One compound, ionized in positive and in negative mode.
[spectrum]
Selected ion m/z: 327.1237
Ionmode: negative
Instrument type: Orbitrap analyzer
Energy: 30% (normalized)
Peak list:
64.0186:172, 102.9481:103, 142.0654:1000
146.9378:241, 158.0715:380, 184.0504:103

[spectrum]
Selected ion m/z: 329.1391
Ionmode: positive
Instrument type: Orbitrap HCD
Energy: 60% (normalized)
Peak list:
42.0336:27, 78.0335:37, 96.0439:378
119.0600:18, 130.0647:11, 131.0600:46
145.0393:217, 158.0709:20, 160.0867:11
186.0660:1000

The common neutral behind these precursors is 328.1310 from 327.1237 as [M-H]-; 328.1318 from 329.1391 as [M+H]+.
Molecular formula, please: C20H16N4O
Interpreted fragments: from the [M+H]+ precursor, 186.0660 C10H8N3O+; 78.0335 C5H4N+
Putative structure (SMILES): Cc1c(C(=O)Nc2ccc3ccccc3c2)cnn1-c1ccccn1
